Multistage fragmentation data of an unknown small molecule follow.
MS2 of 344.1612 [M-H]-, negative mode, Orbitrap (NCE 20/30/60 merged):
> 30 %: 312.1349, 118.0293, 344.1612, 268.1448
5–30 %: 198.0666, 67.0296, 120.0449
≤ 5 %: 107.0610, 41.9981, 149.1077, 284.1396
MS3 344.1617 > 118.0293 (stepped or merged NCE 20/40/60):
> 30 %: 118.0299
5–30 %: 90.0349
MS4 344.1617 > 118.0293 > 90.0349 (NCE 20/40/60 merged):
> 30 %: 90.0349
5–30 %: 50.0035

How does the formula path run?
C18H22N3O4- -(C11H18N2O3)-> C7H4NO- -(CO)-> C6H4N-
Question: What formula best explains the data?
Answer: C18H23N3O4
Question: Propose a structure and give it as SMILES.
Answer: CCC(CC)n1nccc1C(=O)NC(C(=O)OC)c1cccc(O)c1
